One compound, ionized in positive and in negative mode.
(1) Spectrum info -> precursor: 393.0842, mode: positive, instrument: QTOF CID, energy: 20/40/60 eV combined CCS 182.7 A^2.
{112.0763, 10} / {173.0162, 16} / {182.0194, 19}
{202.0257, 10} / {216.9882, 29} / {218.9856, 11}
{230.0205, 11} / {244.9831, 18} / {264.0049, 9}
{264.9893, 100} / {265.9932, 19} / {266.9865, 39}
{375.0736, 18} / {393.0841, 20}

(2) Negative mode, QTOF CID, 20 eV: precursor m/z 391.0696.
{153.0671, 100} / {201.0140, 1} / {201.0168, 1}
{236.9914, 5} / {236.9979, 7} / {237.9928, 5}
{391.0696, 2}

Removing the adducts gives 392.0769 from 393.0842 as [M+H]+; 392.0769 from 391.0696 as [M-H]-.
1. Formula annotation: C19H18ClFN2O2S
2. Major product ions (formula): from the [M-H]- precursor, 153.0671 C7H9N2O2-
3. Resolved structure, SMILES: CC1CCNC(=O)C1NC(=O)c1c(F)cccc1Sc1ccc(Cl)cc1
4. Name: 2-[(4-chlorophenyl)sulfanyl]-6-fluoro-N-(4-methyl-2-oxopiperidin-3-yl)benzamide
